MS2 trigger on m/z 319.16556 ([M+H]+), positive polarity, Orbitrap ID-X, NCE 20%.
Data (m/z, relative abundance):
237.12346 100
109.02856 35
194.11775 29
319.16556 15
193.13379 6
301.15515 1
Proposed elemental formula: C17H22N2O4
Substructure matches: amide; furan
What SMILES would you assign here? Cc1ccc(C(=O)NCC(C)(C)CNC(=O)c2ccc(C)o2)o1
